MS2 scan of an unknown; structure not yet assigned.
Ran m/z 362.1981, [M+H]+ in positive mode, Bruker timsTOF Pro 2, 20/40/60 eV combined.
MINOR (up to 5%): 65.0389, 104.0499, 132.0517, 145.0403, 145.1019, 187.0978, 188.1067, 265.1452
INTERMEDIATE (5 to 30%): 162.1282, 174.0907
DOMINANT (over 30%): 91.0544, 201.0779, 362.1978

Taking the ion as [M+H]+, the neutral mass is 362.1981 - 1.0073 = 361.1908 Da.
Against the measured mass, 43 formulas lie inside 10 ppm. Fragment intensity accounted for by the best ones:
C21H23N5O +1.6 ppm, 99%
C18H24FN5O2 -1.6 ppm, 98%
C19H28N3O2P -3.0 ppm, 99%
C20H28ClN3O -3.5 ppm, 99%
C20H27NO5 +5.3 ppm, 98%
Tie-break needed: C21H23N5O = C19H28N3O2P on fragment coverage. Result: C21H23N5O (+1.6 ppm, RDBE 13).
Peak-by-peak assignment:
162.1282 C11H16N+, loss of C10H8N4O
91.0544 C7H7+, loss of C14H17N5O; benzyl/tropylium
Structure: Cc1nc2c3ccccc3nc(N(Cc3ccccc3)CC(C)(C)O)n2n1 (C21H23N5O).
